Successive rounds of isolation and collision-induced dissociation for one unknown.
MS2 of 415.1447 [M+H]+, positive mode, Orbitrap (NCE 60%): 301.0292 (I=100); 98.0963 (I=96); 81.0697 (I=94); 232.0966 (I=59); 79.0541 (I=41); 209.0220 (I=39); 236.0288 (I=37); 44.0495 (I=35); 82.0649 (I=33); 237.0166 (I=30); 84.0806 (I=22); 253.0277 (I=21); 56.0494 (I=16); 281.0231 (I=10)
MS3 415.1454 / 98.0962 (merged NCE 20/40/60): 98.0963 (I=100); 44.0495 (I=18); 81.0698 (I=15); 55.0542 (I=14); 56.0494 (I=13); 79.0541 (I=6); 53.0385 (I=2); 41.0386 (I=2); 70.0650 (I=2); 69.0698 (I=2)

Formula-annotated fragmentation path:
C17H21F6N2O3+, minus C11H9F6NO3 gives C6H12N+
What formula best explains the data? C17H20F6N2O3
Identify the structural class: Benzoic acids and derivatives
Connectivity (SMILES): O=C(NCC1CCCCN1)c1cc(OCC(F)(F)F)ccc1OCC(F)(F)F
Exam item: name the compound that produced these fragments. flecainide
